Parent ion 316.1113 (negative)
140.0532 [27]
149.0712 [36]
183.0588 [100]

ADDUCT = [M-H]-
CANDIDATE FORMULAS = C10H22Cl2FN5O (+0.1 ppm), C13H21Cl2N5 (+3.7 ppm), C16H19N3O2S (-3.9 ppm), C12H15N9S (+4.6 ppm); 23 CHNOPSFCl formulas within 5 ppm
FORMULA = C16H19N3O2S
FRAGMENTS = 183.0588 C8H11N2OS-, 149.0712 C8H9N2O-, 140.0532 C7H10NS-
SMILES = CCc1c(C)sc(NC(=O)Nc2ccc(C)cc2)c1C(N)=O
INSTRUMENT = Orbitrap ID-X
COLLISION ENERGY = NCE 20
